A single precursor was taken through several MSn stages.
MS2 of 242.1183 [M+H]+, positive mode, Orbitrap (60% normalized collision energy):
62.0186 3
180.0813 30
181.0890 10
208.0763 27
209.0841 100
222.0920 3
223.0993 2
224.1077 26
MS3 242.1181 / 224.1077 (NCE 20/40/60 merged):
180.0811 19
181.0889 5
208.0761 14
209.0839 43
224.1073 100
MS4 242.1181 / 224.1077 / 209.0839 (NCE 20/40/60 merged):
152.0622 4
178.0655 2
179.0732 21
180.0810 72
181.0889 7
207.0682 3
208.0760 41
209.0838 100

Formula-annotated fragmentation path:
C15H16NO2+, minus H2O gives C15H14NO+, minus CH3 gives C14H11NO+
FORMULA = C15H15NO2
CLASS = Benzenoids > Benzene and substituted derivatives > Benzoic acids and derivatives
SMILES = c1(Nc2ccccc2C(=O)O)cccc(C)c1C
NAME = mefenamic acid
